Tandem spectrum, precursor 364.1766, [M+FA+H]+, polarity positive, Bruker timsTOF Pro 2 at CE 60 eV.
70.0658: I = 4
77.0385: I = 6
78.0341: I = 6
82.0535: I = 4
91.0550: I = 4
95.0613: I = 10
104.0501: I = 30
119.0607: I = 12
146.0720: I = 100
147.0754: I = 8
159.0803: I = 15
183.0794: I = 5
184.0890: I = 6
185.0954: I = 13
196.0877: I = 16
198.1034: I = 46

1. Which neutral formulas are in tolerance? C9H25FN5O4P (+3.2 ppm), C18H23NO4 (+3.6 ppm), C13H23F4NO3 (+7.7 ppm); 26 CHNOPSFCl formulas within 10 ppm
2. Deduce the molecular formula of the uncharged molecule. C18H23NO4
3. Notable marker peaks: 91.0550 = benzyl/tropylium, 77.0385 = phenyl
4. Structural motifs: carboxylic acid; amide; methoxy; benzene ring; piperidine
5. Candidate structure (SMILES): COc1ccc(CC2CCN(C(=O)C3(C(=O)O)CC3)CC2)cc1
